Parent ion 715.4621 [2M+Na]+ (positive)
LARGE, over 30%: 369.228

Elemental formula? C19H30N4O2. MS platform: Bruker timsTOF Pro 2. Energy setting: 60 eV. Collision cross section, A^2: 257.3.
